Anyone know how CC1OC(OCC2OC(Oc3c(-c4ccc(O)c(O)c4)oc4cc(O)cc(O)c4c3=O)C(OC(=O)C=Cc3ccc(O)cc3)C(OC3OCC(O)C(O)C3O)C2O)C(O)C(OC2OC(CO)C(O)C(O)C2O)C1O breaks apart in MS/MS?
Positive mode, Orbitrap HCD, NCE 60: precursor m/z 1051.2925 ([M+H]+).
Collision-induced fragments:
# ABUNDANT, above 30% of base peak
91.0539; 119.0489; 147.0439
# LESS ABUNDANT, 5-30%
65.0385; 69.0333; 85.0282; 97.0285; 303.0502
